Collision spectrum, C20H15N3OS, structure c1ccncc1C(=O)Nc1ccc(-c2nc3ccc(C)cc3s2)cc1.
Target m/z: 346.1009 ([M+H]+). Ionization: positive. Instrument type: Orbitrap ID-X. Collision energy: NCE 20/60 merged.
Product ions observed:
346.1004 100 C20H16N3OS+
242.0634 30
106.0284 20 C6H4NO+
78.0335 12 C5H4N+
123.0260 11
240.0715 11 C14H12N2S+
96.0441 5
214.0685 5
213.0606 4
80.0491 4 C5H6N+
44.9792 3
267.0587 2 C15H11N2OS+
